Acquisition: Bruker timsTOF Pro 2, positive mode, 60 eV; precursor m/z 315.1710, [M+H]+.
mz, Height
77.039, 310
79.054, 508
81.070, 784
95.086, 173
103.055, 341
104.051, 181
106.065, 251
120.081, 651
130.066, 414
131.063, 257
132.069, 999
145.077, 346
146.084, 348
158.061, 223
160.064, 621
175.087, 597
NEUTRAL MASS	314.1630
CANDIDATE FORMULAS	C11H28ClN4O2P (-0.4 ppm), C10H24ClFN6O2 (+1.3 ppm), C18H22N2O3 (+2.2 ppm), C12H27ClN2O5 (+9.1 ppm); 36 CHNOPSFCl formulas within 10 ppm
FORMULA	C18H22N2O3
GROUPS	carboxylic acid; aniline nitrogen; benzene ring
NAME	2-(4-{[2-methyl-5-(1,3-oxazol-2-yl)phenyl]amino}cyclohexyl)acetic acid
SMILES	Cc1ccc(-c2ncco2)cc1NC1CCC(CC(=O)O)CC1
